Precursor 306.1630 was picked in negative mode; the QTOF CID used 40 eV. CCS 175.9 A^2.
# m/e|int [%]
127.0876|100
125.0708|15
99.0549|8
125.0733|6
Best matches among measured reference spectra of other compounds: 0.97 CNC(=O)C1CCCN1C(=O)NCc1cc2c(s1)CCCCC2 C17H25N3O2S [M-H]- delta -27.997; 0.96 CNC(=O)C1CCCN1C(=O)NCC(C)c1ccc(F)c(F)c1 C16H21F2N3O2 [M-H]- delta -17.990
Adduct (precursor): [M-H]-
Formula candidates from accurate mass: C13H23F2N3O3 (-1.5 ppm), C16H22FN3O2 (+2.2 ppm), C9H19F2N9O (+7.2 ppm); 15 CHNOPSFCl formulas within 10 ppm
What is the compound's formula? C16H22FN3O2
Elemental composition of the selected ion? C16H21FN3O2-
What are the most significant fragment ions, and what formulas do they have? 127.0876 C6H11N2O-, 125.0708 C6H9N2O-, 99.0549 C4H7N2O-
Substructure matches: amide, urea, benzene ring, pyrrolidine, aryl fluoride
Canonical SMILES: CNC(=O)C1CCCN1C(=O)NCCCc1cccc(F)c1
Record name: N1-[3-(3-fluorophenyl)propyl]-N2-methylpyrrolidine-1,2-dicarboxamide
